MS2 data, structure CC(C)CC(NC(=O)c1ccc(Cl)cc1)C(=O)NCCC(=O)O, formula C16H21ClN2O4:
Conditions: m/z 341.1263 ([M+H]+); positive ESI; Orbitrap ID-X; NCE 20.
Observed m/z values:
90.0549[0.46] C3H8NO2+;138.9948[0.17] C7H4ClO+;224.0838[1.00] C12H15ClNO+;252.0784[0.29] C13H15ClNO2+
